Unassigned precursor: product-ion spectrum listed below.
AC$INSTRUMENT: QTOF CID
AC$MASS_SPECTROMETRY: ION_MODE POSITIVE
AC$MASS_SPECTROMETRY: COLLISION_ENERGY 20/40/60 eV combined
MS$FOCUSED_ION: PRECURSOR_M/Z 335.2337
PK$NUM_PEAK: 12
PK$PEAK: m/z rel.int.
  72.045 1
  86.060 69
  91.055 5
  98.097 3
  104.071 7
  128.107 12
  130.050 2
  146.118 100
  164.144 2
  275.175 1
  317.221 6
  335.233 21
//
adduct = [M+H]+
neutral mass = 334.2256
precursor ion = C19H31N2O3+
fragments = 146.118 C7H16NO2+; 128.107 C7H14NO+; 86.060 C4H8NO+
diagnostic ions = 91.055 = benzyl/tropylium
formula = C19H30N2O3
rdbe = 6
groups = alcohol; urea; benzene ring; morpholine
smiles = CC(O)CC1COCCN1C(=O)NCC(C)(C)Cc1ccccc1
